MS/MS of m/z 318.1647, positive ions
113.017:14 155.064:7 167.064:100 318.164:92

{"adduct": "[M+H]+", "formula": "C17H23N3OS", "smiles": "OCCCc1cccc(NC2CCN(c3nccs3)CC2)c1", "instrument": "Bruker timsTOF Pro 2", "collision_energy": "20 eV"}
